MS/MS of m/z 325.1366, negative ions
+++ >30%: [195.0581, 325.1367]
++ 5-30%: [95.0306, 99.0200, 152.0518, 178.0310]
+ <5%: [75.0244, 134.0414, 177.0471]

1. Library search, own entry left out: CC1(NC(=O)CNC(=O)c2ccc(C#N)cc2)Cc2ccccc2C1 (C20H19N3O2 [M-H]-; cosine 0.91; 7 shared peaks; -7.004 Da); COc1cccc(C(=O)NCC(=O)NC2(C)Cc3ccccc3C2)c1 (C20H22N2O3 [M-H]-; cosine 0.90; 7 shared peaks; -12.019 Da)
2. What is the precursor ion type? [M-H]-
3. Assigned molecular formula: C19H19FN2O2
4. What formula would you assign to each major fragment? 195.0581 C9H8FN2O2-, 99.0200 C3H3N2O2-, 95.0306 C6H4F-
5. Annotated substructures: amide, benzene ring, aryl fluoride
6. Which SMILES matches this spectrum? CC1(NC(=O)CNC(=O)c2cccc(F)c2)Cc2ccccc2C1
7. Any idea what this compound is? 2-[(3-fluorophenyl)formamido]-N-(2-methyl-2,3-dihydro-1H-inden-2-yl)acetamide
8. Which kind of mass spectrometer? Bruker timsTOF Pro 2
9. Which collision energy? 20/40/60 eV combined
10. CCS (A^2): 181.8
